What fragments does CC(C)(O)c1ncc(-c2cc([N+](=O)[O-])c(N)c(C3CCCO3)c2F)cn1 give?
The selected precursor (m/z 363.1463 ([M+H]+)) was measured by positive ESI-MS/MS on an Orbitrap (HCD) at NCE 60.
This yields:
# over 30%
254.1088 [C15H13FN3+],299.1429 [C17H18FN3O+],345.1353 [C17H18FN4O3+]
# 5 to 30%
243.1167,256.1244 [C15H15FN3+],267.1166 [C16H14FN3+],268.1245 [C16H15FN3+],269.1323 [C16H16FN3+],270.1039 [C15H13FN3O+],282.1404 [C17H17FN3+],297.1148 [C16H14FN4O+],315.1252 [C16H16FN4O2+]
